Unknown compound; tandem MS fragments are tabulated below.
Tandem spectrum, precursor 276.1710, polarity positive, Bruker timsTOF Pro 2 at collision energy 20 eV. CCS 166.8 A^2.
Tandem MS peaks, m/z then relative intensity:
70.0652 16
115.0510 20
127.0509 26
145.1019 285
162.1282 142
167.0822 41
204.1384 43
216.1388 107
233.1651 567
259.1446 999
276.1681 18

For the [M+H]+ case the neutral comes to 276.1710 - 1.0073 = 275.1637 Da.
Against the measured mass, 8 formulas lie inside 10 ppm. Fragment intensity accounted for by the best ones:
C15H21N3O2 +1.3 ppm, 100%
C12H22FN3O3 -2.9 ppm, 79%
C10H21F4N3O +6.0 ppm, 56%
C8H18FN9O +6.9 ppm, 96%
Anyone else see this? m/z 167.0822 fits C8H11N2O2+ from C15H21N3O2 but nothing from C8H18FN9O.
Top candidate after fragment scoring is C15H21N3O2 at +1.3 ppm with RDBE 7.
How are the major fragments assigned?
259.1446 C15H19N2O2+, loss of ammonia (H3N)
233.1651 C14H21N2O+, loss of isocyanic acid (CHNO)
216.1388 C14H18NO+, loss of CH4N2O
204.1384 C13H18NO+, loss of C2H4N2O
167.0822 C8H11N2O2+, loss of C7H11N
162.1282 C11H16N+, loss of C4H6N2O2
145.1019 C11H13+, loss of C4H9N3O2
Pretty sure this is Cc1cccc(C2CCCN2C(=O)CCNC(N)=O)c1 - formula checks out as C15H21N3O2.
Isomers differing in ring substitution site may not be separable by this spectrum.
